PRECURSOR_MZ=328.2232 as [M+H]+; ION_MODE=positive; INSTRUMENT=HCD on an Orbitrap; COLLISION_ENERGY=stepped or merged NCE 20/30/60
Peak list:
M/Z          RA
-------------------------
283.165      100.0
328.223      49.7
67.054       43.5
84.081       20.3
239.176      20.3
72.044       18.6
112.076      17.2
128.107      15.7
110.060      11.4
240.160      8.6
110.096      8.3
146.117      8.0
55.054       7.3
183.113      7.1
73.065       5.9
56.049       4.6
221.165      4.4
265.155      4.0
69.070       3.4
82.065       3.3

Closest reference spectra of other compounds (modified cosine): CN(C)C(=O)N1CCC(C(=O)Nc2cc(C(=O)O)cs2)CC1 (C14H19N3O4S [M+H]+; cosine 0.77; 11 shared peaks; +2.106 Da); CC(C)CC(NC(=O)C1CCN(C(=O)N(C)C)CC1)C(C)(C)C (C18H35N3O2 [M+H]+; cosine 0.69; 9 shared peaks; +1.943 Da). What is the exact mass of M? 327.2158. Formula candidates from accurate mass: C16H29N3O4 (+0.4 ppm), C14H31F2N3OS (+1.0 ppm), C11H30ClN7O2 (+3.0 ppm), C13H30FN3O5 (-3.1 ppm), C10H30N7O3P (+3.5 ppm); 9 CHNOPSFCl formulas within 5 ppm. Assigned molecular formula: C16H29N3O4. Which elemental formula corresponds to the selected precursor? C16H30N3O4+. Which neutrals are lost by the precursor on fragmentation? C2H7N (dimethylamine or ethylamine) to 283.165. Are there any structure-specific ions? 84.081 = tetrahydropyridinium (piperidine type). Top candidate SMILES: CN(C)C(=O)N1CCC(C(=O)N2CC(CO)OC(C)(C)C2)CC1.
